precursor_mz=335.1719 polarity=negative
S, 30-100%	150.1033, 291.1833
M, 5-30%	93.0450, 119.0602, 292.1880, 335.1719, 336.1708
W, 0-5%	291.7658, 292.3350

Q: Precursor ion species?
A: [M-H]-
Q: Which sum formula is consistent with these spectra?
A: C16H24N4O4
Q: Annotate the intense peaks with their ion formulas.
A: 291.1833 C15H23N4O2-; 150.1033 C8H12N3-; 119.0602 C7H7N2-; 93.0450 C5H5N2-
Q: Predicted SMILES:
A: CC1CN(C(=O)N2CCC(n3ccc(C(=O)O)n3)CC2)CC(C)O1
Q: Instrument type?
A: Bruker timsTOF Pro 2
Q: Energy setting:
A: 20/40/60 eV combined
Q: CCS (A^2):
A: 194.4
